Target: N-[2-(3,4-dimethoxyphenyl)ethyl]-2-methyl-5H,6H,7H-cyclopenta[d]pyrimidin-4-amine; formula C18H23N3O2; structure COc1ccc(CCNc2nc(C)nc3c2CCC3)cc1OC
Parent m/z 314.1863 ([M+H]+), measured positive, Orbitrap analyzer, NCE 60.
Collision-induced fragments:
**s [30-100%]** 150.0677 [C9H10O2+]	150.1025 [C8H12N3+]	162.1027 [C9H12N3+]	163.1105 [C9H13N3+]	165.0912 [C10H13O2+]	298.1555 [C17H20N3O2+]
**m [5-30%]** 105.0699 [C8H9+]	133.0649 [C9H9O+]
